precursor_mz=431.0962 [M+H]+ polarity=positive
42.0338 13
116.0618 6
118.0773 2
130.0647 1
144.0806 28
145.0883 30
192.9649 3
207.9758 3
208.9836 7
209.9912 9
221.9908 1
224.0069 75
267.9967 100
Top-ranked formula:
C21H23BrN2O3
Give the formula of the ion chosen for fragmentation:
C21H24BrN2O3+
Output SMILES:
COC(=O)N1CCc2ccc(Br)cc2C1C(=O)Nc1c(C)cc(C)cc1C
Instrument:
Orbitrap ID-X
Energy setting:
NCE 60
